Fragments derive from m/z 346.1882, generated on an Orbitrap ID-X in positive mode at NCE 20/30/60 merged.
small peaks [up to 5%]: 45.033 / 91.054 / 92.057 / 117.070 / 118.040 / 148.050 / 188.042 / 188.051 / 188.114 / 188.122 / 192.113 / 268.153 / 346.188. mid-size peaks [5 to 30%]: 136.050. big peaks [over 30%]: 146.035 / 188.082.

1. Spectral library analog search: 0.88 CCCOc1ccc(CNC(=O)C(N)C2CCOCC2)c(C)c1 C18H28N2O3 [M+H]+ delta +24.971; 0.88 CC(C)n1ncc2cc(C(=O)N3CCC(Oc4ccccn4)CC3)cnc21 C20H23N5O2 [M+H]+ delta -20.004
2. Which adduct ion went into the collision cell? [M+H]+
3. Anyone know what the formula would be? C17H23N5O3
4. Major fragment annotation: 188.082 C10H10N3O+; 148.050 C7H6N3O+; 146.035 C7H4N3O+; 118.040 C6H4N3+
5. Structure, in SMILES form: c1nc2c(cnn2C(C)C)cc1C(=O)N1CCN(C(=O)COC)CC1
